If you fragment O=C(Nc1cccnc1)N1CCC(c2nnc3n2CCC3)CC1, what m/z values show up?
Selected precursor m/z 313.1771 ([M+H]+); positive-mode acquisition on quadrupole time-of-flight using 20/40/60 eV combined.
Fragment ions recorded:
ProductMz int
193.1457 100
191.1297 3
176.1193 6
121.0405 54
110.0723 6
82.0661 3
Ion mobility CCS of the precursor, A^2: 173.9
